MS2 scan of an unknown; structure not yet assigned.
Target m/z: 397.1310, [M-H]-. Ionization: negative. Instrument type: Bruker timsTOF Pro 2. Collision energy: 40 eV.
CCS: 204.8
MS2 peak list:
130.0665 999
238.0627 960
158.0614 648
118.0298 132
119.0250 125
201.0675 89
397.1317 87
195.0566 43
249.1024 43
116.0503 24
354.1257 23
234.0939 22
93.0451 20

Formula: C23H18N4O3
Smiles: N(C(=O)c1ncoc1-c1ccc(C)cc1)c1cccc(C(=O)Nc2ccccn2)c1
